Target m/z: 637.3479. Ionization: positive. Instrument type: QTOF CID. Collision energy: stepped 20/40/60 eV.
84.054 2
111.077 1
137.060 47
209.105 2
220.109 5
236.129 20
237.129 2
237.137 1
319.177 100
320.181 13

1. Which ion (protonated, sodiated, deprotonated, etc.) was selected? [2M+H]+
2. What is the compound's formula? C16H22N4O3
3. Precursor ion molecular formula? C32H45N8O6+
4. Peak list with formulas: 319.177 C16H23N4O3+, 236.129 C13H18NO3+, 137.060 C8H9O2+
5. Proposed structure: CCc1oc(C(=O)N2CC(OC)CC2c2nncn2C)cc1C
